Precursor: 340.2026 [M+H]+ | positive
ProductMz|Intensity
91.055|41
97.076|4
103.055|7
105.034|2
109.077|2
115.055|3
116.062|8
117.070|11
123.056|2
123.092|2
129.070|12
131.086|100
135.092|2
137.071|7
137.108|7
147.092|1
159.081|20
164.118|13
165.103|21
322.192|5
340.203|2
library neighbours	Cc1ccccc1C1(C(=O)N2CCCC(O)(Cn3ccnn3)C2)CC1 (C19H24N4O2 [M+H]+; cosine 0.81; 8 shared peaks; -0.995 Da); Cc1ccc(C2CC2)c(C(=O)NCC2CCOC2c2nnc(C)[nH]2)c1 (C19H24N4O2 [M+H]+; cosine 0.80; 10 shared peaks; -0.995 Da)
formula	C20H25N3O2
rdbe	10
groups	amide, benzene ring, imidazole
smiles	C(=O)(NC1CCOC1c1nccn1CC)C1(Cc2ccccc2)CC1
instrument	Bruker timsTOF Pro 2
collision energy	40 eV
ccs	181.0
